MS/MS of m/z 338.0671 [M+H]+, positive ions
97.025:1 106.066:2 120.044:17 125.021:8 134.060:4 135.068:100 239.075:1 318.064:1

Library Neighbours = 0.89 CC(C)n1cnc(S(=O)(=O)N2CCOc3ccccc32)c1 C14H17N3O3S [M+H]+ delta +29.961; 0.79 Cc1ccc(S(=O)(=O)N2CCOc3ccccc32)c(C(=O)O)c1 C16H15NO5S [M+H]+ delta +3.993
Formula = C13H14F3NO4S
Smiles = CS(=O)(=O)c1ccc2c(c1)N(C(=O)CCC(F)(F)F)CCO2
Instrument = Bruker timsTOF Pro 2
Collision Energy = 40 eV
Ccs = 171.5
